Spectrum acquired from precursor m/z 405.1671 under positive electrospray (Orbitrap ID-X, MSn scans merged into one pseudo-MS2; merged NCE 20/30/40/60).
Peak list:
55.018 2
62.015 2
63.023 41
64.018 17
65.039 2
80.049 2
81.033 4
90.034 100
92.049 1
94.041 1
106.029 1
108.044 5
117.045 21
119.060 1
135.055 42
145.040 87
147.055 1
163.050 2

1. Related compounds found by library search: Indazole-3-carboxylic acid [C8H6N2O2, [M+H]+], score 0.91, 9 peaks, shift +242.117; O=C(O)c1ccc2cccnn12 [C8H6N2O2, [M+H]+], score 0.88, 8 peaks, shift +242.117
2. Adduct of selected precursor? [M+H]+
3. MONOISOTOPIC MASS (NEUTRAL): 404.1597
4. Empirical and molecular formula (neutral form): C21H20N6O3
5. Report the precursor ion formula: C21H21N6O3+
6. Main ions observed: 135.055 C7H7N2O+; 90.034 C6H4N+; 63.023 C5H3+
7. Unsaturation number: 15
8. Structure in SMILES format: N1(C(=O)c2cccc(-n3cnnn3)c2)CC(CC2COCC(=O)N2)c2ccccc21
